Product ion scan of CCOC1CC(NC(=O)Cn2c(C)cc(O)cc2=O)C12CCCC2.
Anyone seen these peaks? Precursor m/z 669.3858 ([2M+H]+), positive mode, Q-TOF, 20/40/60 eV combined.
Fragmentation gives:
138.0561|0.06, 166.0507|1.00, 170.1544|0.06, 335.1965|0.47
